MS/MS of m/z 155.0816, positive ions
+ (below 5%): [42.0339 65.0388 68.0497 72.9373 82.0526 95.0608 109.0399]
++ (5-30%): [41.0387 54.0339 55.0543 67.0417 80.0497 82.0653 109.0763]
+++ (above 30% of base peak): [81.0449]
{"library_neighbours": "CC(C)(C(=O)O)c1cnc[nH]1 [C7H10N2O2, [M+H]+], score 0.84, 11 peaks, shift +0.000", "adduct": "[M+H]+", "formula": "C7H10N2O2", "class": "Organoheterocyclic compounds / Azoles", "groups": "carboxylic acid; imidazole", "smiles": "c1(CC(C)C(=O)O)cnc[nH]1", "name": "3-(1H-imidazol-4-yl)-2-methylpropanoic acid", "instrument": "Orbitrap ID-X", "collision_energy": "60% (normalized)"}
